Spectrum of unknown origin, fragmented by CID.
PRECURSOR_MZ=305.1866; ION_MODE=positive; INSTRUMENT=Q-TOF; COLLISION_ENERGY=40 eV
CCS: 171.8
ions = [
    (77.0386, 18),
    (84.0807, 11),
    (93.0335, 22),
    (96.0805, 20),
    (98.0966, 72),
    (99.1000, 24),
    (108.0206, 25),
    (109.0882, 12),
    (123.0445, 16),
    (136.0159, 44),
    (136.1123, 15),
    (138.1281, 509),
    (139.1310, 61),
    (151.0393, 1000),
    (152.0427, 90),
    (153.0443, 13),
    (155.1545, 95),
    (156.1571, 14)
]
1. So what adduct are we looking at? [M+H]+
2. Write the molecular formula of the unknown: C17H24N2O3
3. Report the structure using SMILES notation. COc1cccc(C(=O)NCC2CCN(C3CC3)CC2)c1O
